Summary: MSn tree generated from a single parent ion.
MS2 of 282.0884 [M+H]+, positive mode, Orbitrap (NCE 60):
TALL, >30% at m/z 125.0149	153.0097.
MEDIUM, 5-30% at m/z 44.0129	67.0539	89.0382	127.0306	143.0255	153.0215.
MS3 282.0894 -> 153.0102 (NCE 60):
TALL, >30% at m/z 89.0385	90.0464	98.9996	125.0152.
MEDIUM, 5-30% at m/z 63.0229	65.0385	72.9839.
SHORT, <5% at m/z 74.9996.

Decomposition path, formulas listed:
C14H17ClNO3+ -(C6H11NO2)-> C8H6ClO+
{"formula": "C14H16ClNO3", "smiles": "Cc1ccc(C(=O)NC2CCC(C(=O)O)C2)cc1Cl"}
